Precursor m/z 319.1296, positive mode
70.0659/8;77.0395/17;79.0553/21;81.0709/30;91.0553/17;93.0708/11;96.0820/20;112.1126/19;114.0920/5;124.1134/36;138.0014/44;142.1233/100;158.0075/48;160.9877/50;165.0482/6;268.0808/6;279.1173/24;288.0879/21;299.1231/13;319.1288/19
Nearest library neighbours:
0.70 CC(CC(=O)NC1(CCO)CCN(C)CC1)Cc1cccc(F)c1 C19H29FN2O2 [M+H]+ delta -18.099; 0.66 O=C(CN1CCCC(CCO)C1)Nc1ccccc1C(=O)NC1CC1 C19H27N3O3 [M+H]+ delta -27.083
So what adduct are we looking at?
[M+H]+
Monoisotopic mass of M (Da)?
318.1214
What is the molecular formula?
C14H20F2N2O2S
Which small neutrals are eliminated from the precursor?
CH5N (methylamine) to 288.0879
Deduced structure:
CN1CCC(CCO)(NC(=O)c2ccsc2C(F)F)CC1
Which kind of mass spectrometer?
Bruker timsTOF Pro 2
CE:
40 eV
CCS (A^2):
168.7
